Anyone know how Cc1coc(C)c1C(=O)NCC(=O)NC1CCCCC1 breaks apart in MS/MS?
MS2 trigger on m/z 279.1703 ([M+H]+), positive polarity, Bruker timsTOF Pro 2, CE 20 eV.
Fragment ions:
83.0859 = 4 "C6H11+", 100.1124 = 40 "C6H14N+", 123.0444 = 100 "C7H7O2+", 140.1057 = 3 "C8H14NO+", 152.0713 = 5 "C8H10NO2+", 179.0816 = 2 "C9H11N2O2+", 180.0658 = 33 "C9H10NO3+"
CCS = 240.7
